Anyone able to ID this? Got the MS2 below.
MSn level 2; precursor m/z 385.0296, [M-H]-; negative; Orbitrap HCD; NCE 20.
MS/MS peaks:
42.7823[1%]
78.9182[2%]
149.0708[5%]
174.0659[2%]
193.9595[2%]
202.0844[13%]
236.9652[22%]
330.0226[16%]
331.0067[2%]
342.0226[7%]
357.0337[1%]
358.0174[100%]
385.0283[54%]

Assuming [M-H]-, what neutral mass results? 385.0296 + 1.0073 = 386.0369 Da.
Elemental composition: C17H15BrN4O2, -2.5 ppm, RDBE 12.
What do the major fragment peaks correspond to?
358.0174 C16H13BrN3O2-, loss of hydrogen cyanide (CHN)
202.0844 C10H10N4O-, loss of C7H4BrO
Identification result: 4-[2-(4-bromophenyl)-2-oxoethyl]-5,6,7,8-tetrahydro[1,2,4]triazolo[5,1-b]quinazolin-9(4H)-one (C17H15BrN4O2) with SMILES O=C(Cn1c2c(c(=O)n3ncnc13)CCCC2)c1ccc(Br)cc1.
